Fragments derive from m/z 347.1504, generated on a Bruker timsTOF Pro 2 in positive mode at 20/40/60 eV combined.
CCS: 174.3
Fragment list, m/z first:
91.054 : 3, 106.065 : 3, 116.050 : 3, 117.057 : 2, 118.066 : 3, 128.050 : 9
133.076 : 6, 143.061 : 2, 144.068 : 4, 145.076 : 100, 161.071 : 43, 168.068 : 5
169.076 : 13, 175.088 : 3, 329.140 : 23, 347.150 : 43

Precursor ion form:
[M+H]+
Elemental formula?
C20H18N4O2
Structure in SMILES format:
Cc1[nH]c(=O)c(C#N)c(C)c1CCC(=O)Nc1cccc2cccnc12
Identify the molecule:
3-(5-cyano-2,4-dimethyl-6-oxo-1,6-dihydropyridin-3-yl)-N-(quinolin-8-yl)propanamide
